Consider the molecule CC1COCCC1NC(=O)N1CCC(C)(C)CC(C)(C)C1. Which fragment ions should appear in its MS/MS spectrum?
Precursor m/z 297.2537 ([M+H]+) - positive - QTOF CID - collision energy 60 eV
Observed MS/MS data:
69.0339 = 45, 69.0701 = 13, 79.0548 = 6, 81.0706 = 6, 82.0657 = 6, 83.0496 = 100, 83.0858 = 9, 84.0808 = 12, 96.0807 = 4, 97.0647 = 27, 97.0886 = 5, 98.0599 = 11, 98.0968 = 14, 100.0758 = 11, 112.0763 = 12, 112.1120 = 5, 126.0924 = 17, 126.1276 = 11, 140.1067 = 4, 140.1438 = 9
CCS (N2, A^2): 174.1
